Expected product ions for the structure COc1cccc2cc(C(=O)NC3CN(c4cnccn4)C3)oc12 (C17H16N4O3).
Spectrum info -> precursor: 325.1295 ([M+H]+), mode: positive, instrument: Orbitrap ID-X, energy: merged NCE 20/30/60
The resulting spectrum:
MZ	80.0491	81.0444	89.0383	97.0394	107.0601	108.0554	117.0333	119.0489	133.0634	134.0712	135.0552	175.0391	230.0816	307.1193	325.1295
Relative intensity	3	4	2	7	20	15	3	7	3	99	3	23	2	5	100
assignment	-	C4H5N2+	C7H5+	C4H5N2O+	C6H7N2+	C5H6N3+	C8H5O+	C8H7O+	C7H7N3+	C7H8N3+	-	C10H7O3+	C13H12NO3+	C17H15N4O2+	C17H17N4O3+
